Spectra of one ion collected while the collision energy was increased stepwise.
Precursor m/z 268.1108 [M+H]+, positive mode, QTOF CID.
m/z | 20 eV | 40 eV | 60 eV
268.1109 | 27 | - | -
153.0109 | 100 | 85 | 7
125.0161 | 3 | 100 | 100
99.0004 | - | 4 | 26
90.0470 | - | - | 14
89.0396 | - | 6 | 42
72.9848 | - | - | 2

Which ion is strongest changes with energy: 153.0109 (C8H6ClO+) at the low end, 125.0161 (C7H6Cl+) at the high end.
Best-fit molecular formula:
C14H18ClNO2
Can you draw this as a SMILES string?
Cc1c(Cl)cccc1C(=O)NC(C)C1CCOC1
